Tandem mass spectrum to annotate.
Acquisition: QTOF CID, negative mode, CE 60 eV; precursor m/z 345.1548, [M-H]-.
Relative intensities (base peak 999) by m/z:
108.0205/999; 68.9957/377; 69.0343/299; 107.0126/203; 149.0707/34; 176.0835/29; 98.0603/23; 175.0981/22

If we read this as [M-H]-, the neutral should be 345.1548 + 1.0073 = 346.1621 Da.
Accurate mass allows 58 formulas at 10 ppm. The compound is C15H21F3N4O2 (+1.2 ppm, 6 rings plus double bonds).
Reading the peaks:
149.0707 C8H9N2O-, loss of C7H11F3N2O
108.0205 C4H2N3O-, loss of C11H18F3NO
107.0126 C4H2F3-, loss of C11H18N4O2
69.0343 C4H5O-, loss of C11H15F3N4O
68.9957 CF3-, loss of C14H20N4O2
Substructure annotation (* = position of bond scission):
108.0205 *C(=O)Nc1cnn(*)c1
68.9957 *C(F)(F)F
The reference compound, O=C(Nc1cnn(C(C)C2CC2)c1)N1CCC(O)(C(F)(F)F)CC1, has the formula C15H21F3N4O2.
